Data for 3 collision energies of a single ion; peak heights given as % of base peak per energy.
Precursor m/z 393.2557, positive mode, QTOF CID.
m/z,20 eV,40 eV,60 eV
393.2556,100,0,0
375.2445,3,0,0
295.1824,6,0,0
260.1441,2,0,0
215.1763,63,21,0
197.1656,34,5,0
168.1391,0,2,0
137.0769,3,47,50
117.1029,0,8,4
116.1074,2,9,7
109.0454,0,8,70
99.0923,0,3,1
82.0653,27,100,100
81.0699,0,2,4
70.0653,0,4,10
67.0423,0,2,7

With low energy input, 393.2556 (C22H34FN2O3+) is the prominent product ion; with high energy input, 82.0653 (C5H8N+) is.
adduct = [M+H]+
formula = C22H33FN2O3
smiles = CC(C)CCC(=O)NCC1(O)CCN(C(=O)CC(C)(C)c2ccc(F)cc2)C1
